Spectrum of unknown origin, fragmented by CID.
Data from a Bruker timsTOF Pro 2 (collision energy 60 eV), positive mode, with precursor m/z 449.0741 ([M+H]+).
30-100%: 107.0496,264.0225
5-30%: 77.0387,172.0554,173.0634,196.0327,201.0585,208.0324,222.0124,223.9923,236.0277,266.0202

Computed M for [M+H]+: 449.0741 - 1.0073 = 448.0668
formula_candidates=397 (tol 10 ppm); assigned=C21H18ClFN2O4S; error=+1.9 ppm; rdbe=13
Sub-formulas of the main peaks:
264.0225 C13H8ClFNO2+, loss of C8H11NO2S
236.0277 C12H8ClFNO+, loss of C9H11NO3S
222.0124 C11H6ClFNO+, loss of C10H13NO3S
208.0324 C11H8ClFN+, loss of C10H11NO4S
196.0327 C10H8ClFN+, loss of C11H11NO4S
172.0554 C11H7FN+, loss of C10H12ClNO4S
77.0387 C6H5+, loss of C15H14ClFN2O4S; phenyl
These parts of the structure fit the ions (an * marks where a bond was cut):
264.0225 *C(=O)c1cn(C2CC2)c2cc(Cl)c(F)cc2c1=O
236.0277 *c1cn(C2CC2)c2cc(Cl)c(F)cc2c1=O
77.0387 *c1ccc(*)cc1
These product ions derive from CS(=O)(=O)c1ccc(CNC(=O)c2cn(C3CC3)c3cc(Cl)c(F)cc3c2=O)cc1, molecular formula C21H18ClFN2O4S.
